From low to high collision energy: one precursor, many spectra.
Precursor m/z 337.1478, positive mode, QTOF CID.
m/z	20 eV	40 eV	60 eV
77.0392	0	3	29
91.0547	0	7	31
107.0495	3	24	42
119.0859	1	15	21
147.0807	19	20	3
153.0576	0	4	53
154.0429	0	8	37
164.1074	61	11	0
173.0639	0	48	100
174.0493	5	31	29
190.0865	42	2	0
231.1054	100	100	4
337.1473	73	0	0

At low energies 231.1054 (C9H13F2N4O+) dominates the spectrum; 173.0639 (C6H7F2N4+) does so at high energies.
{"adduct": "[M+H]+", "fragments": "231.1054 C9H13F2N4O+; 190.0865 C11H12NO2+; 174.0493 C6H6F2N3O+; 173.0639 C6H7F2N4+; 164.1074 C10H14NO+; 153.0576 C6H6FN4+; 147.0807 C10H11O+; 119.0859 C9H11+", "formula": "C16H18F2N4O2", "smiles": "CC1COc2ccccc2CN1C(=O)Nc1ccn(CC(F)F)n1", "name": "N-[1-(2,2-difluoroethyl)-1H-pyrazol-3-yl]-3-methyl-2,3,4,5-tetrahydro-1,4-benzoxazepine-4-carboxamide"}
